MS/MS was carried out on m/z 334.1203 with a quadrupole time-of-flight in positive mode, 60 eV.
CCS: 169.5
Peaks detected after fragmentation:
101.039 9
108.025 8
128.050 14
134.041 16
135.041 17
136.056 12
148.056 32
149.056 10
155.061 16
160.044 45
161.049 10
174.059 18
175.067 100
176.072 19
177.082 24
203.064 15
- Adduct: [M+H]+
- State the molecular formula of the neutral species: C16H16FN3O4
- Predicted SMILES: Cc1nc2cc(F)cc(C(=O)N3CCOC(C(=O)O)C3)c2nc1C
